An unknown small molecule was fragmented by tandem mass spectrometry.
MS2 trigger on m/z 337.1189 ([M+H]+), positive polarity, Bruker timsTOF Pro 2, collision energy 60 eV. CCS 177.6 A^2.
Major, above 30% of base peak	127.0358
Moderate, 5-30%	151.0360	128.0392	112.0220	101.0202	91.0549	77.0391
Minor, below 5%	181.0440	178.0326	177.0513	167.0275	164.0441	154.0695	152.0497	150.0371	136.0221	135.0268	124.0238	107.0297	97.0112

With [M+H]+ as the ion type, we get M = 337.1189 - 1.0073 = 336.1116.
Mass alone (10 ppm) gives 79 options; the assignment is C17H18F2N2OS, error +2.5 ppm, RDBE 9.
Going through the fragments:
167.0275 C7H7N2OS+, loss of C10H12F2
127.0358 C7H5F2+, loss of C10H14N2OS
112.0220 C5H6NS+, loss of C12H13F2NO
107.0297 C7H4F+, loss of C10H15FN2OS
77.0391 C6H5+, loss of C11H14F2N2OS; phenyl
Here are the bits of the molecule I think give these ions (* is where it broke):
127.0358 *Cc1ccc(F)c(F)c1
Confirmed: CN(Cc1ccc(F)c(F)c1)C(=O)c1scnc1C1CCCC1 (C17H18F2N2OS).
